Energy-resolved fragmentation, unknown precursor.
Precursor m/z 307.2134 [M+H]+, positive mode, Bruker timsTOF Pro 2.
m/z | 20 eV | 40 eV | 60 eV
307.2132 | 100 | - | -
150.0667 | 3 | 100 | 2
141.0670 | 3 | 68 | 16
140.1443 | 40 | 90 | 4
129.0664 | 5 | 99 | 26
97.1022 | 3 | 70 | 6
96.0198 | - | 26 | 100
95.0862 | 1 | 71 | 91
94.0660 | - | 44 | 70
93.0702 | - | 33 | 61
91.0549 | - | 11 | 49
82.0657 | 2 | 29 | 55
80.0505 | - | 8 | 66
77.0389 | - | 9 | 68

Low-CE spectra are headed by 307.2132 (C16H27N4O2+); high-CE spectra are headed by 96.0198 (C3H2N3O+).
Major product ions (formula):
150.0667 C7H8N3O+; 140.1443 C9H18N+; 97.1022 C7H13+; 96.0198 C3H2N3O+; 95.0862 C7H11+; 94.0660 C6H8N+; 93.0702 C7H9+; 91.0549 C7H7+
Molecular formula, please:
C16H26N4O2
Structure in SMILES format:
O=C(c1cn(CC2CC2)nn1)N(CCO)CC1CCCCC1
